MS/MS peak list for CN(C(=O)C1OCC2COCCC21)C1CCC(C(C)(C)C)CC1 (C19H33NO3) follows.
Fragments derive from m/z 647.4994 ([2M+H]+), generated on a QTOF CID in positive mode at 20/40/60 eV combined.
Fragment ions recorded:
+++ (> 30 %):
324.254
++ (5–30 %):
186.113
+ (≤ 5 %):
127.076
CCS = 262.0
